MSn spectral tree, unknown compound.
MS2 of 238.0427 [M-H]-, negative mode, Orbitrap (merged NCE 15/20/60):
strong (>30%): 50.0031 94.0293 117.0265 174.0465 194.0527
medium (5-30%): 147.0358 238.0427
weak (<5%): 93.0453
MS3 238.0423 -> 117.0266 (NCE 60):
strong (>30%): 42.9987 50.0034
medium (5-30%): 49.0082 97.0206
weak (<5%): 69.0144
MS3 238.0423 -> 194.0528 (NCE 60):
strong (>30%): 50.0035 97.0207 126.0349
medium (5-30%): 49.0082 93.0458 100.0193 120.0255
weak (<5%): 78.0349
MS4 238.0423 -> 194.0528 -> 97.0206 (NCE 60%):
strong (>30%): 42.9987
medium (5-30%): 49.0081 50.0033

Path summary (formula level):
C10H6F2N3O2- -(C6H3NO2)-> C4H3F2N2-
C10H6F2N3O2- -(CO2)-> C9H6F2N3- -(C5H4FN)-> C4H2FN2-
Which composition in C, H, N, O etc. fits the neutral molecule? C10H7F2N3O2
Inferred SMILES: O=C(O)c1cnn(-c2ccncc2)c1C(F)F
